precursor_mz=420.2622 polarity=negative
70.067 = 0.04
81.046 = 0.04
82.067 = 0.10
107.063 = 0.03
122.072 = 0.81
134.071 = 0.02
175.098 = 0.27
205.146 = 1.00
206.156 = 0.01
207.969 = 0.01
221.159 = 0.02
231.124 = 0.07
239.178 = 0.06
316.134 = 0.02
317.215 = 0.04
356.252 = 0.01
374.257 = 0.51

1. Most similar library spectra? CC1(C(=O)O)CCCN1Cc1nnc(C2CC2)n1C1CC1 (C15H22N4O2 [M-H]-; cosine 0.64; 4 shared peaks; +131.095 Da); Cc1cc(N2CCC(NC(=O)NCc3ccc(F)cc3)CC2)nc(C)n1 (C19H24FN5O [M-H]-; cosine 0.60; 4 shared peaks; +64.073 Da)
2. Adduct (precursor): [M+HCOO]-
3. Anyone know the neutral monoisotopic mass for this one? 375.2634
4. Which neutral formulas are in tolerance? C20H33N5O2 (+1.5 ppm), C15H34ClN9 (+3.8 ppm), C15H33F4N5O (+5.0 ppm), C15H31F2N9 (-8.1 ppm); 14 CHNOPSFCl formulas within 10 ppm
5. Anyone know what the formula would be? C20H33N5O2
6. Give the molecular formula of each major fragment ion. 374.257 C20H32N5O2-; 205.146 C11H17N4-; 175.098 C9H11N4-; 122.072 C6H8N3-; 82.067 C5H8N-
7. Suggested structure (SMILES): Cc1cc(N2CCC(NC(=O)NC3CC(C)(C)OC3(C)C)CC2)nc(C)n1
8. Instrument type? Bruker timsTOF Pro 2
9. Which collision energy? 40 eV
10. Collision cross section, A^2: 218.3
